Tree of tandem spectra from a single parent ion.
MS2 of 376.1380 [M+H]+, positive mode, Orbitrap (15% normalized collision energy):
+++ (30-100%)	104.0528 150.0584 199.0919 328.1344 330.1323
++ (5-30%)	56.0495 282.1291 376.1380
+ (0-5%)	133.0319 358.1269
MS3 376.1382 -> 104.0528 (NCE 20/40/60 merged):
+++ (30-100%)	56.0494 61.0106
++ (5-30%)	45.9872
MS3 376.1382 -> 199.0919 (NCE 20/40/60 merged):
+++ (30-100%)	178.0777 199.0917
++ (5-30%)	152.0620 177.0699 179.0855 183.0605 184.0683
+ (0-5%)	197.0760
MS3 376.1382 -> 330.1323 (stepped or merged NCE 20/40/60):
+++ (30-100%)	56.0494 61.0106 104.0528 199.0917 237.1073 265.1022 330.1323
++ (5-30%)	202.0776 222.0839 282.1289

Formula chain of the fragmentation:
C20H23FNO3S+ -(C16H13FO3)-> C4H10NS+
C20H23FNO3S+ -(C6H11NO3S)-> C14H12F+
C20H23FNO3S+ -(CH2O2)-> C19H21FNOS+
What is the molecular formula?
C20H22FNO3S
What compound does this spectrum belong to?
Flurbiprofen L-methionine
Candidate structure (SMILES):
c1ccc(-c2ccc(C(C)C(=O)NC(CCSC)C(=O)O)cc2F)cc1
